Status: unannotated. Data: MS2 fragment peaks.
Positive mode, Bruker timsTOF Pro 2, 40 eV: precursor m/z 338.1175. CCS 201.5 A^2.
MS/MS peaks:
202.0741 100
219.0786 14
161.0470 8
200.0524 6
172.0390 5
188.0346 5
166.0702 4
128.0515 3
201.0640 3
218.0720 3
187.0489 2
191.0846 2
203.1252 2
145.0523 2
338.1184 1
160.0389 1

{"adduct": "[M+H]+", "formula": "C15H19N3O4S", "smiles": "CCN(CC)S(=O)(=O)c1ccc2nc(O)cc(C(=O)NC)c2c1", "name": "6-(diethylsulfamoyl)-2-hydroxy-N-methylquinoline-4-carboxamide"}
